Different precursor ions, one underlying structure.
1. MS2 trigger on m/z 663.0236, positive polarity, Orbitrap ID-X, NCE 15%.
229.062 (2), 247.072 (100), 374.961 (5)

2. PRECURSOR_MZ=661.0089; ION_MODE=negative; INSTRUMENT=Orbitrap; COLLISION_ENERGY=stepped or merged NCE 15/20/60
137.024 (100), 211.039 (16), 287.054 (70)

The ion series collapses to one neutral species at 662.0163 from 663.0236 as [M+H]+, 662.0162 from 661.0089 as [M-H]-.
Question: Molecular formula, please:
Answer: C27H22N2O10S4
Question: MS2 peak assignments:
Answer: from the [M+H]+ precursor, 247.072 C12H11N2O4+
Question: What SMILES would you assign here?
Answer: COc1ccc(C(=O)OC2C=COC=C3C2N2C(=O)C4SSSSC2(C(=O)N4C)C3O)cc1Oc1cc(C=O)ccc1O
Question: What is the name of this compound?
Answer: Secoemestrin C
